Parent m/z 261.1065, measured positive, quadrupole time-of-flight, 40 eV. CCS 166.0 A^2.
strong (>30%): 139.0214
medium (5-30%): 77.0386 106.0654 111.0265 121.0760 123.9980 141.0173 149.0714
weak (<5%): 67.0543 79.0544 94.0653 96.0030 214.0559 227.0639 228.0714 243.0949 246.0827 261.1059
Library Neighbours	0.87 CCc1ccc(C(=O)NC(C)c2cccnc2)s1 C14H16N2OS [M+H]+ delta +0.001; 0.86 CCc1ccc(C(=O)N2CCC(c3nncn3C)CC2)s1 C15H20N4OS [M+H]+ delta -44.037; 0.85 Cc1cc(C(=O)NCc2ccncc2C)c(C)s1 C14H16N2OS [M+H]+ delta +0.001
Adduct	[M+H]+
Candidate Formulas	C14H16N2OS (+3.4 ppm), C13H21ClOS (-3.6 ppm), C12H18FO3P (+5.6 ppm); 24 CHNOPSFCl formulas within 10 ppm
Formula	C14H16N2OS
Name	5-ethyl-N-[(6-methylpyridin-3-yl)methyl]thiophene-2-carboxamide
Smiles	CCc1ccc(C(=O)NCc2ccc(C)nc2)s1
